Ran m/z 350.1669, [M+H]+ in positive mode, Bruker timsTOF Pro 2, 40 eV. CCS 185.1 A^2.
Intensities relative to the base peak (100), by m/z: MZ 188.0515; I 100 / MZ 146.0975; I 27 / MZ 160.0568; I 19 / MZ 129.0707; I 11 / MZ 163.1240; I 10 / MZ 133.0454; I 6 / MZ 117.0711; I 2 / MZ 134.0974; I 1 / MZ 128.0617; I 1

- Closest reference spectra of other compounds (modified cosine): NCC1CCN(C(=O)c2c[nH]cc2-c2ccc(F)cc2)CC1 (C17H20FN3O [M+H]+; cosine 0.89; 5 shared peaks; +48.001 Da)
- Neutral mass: 349.1590
- Elemental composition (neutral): C21H20FN3O
- What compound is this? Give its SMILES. NC1CN(C(=O)c2c[nH]cc2-c2ccc(F)cc2)CC1c1ccccc1
- Annotated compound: (3S,4R)-1-[4-(4-fluorophenyl)-1H-pyrrole-3-carbonyl]-4-phenylpyrrolidin-3-amine
